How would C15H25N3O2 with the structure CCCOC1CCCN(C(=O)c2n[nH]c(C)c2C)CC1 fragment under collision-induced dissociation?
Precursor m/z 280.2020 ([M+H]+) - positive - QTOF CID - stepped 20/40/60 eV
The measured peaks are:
[
98.097,6
123.056,100
152.082,3
166.099,2
220.145,46
280.203,10
]
